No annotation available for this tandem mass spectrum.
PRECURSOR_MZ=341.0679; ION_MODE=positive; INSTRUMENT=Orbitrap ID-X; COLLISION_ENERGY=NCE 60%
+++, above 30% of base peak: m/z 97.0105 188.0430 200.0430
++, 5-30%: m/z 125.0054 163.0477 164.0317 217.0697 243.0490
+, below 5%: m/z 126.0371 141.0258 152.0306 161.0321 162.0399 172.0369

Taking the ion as [M+H]+, the neutral mass is 341.0679 - 1.0073 = 340.0606 Da.
Mass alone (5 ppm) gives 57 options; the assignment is C14H11F3N4OS, error +0.2 ppm, RDBE 10.
Given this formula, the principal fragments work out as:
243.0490 C9H6F3N4O+, loss of C5H6S
217.0697 C8H8F3N4+, loss of C6H4OS
200.0430 C8H5F3N3+, loss of C6H7NOS
188.0430 C7H5F3N3+, loss of C7H7NOS
125.0054 C6H5OS+, loss of C8H7F3N4
97.0105 C5H5S+, loss of C9H7F3N4O
Which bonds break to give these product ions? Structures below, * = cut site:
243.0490 *C(=O)NCc1nnc2cc(C(F)(F)F)ccn12
217.0697 *NCc1nnc2cc(C(F)(F)F)ccn12
200.0430 *Cc1nnc2cc(C(F)(F)F)ccn12
188.0430 *c1nnc2cc(C(F)(F)F)ccn12
Formula C14H11F3N4OS - structure O=C(Cc1ccsc1)NCc1nnc2cc(C(F)(F)F)ccn12.
